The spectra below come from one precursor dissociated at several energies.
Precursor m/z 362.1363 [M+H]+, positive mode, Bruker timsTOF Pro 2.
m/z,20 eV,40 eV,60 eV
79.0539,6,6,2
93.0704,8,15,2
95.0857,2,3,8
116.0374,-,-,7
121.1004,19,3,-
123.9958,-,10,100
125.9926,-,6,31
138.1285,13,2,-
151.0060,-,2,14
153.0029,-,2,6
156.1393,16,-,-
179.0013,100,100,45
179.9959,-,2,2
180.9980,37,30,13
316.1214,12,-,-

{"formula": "C17H20ClN5O2", "smiles": "O=C(NCC1CCC2(CCCC2)O1)c1ccc(-n2cnnn2)cc1Cl"}
